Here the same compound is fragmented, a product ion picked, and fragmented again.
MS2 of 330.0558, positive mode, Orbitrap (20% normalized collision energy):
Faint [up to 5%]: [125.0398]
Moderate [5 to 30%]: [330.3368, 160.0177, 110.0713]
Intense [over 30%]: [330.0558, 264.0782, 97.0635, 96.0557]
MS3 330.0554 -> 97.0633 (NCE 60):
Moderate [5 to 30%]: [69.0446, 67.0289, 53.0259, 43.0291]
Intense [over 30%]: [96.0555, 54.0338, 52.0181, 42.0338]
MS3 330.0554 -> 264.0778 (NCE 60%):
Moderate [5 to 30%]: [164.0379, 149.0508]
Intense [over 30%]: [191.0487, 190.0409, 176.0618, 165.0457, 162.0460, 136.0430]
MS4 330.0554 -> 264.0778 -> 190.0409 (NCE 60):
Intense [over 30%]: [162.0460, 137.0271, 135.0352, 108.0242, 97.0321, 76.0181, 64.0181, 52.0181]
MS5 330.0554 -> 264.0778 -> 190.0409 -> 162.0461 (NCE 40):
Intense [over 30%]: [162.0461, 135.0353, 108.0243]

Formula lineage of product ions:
C12H13FN3O5S+ -(C8H6FO5S)-> C4H7N3+
adduct	[M+H]+
formula	C12H12FN3O5S
name	2-{2-fluoro-4-[(1-methyl-1H-pyrazol-3-yl)sulfamoyl]phenoxy}acetic acid
smiles	Cn1ccc(NS(=O)(=O)c2ccc(OCC(=O)O)c(F)c2)n1
